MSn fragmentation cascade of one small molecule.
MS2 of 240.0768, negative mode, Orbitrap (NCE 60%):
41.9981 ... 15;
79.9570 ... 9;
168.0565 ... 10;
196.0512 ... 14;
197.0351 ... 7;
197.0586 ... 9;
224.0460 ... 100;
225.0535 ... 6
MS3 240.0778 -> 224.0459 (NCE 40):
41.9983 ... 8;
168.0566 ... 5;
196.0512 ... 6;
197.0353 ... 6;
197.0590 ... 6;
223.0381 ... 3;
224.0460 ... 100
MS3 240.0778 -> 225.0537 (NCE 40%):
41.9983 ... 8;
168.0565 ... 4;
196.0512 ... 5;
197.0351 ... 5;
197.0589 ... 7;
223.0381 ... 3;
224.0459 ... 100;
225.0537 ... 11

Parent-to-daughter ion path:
C13H10N3O2- -(CH4)-> C12H6N3O2-
C13H10N3O2- -(CH3)-> C12H7N3O2-
Selected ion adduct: [M-H]-. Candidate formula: C13H11N3O2. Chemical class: Indoles and derivatives / Indolines. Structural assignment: COc1ccc2c(c1)C(=Cc1cnc[nH]1)C(=O)N2.
